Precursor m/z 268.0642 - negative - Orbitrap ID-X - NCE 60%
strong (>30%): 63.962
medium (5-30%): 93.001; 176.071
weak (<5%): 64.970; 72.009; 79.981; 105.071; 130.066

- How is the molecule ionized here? [M-H]-
- Molecular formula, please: C12H15NO4S
- Substructure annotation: carboxylic acid, sulfonamide, benzene ring
- SMILES: CCS(=O)(=O)N1Cc2ccccc2CC1C(=O)O
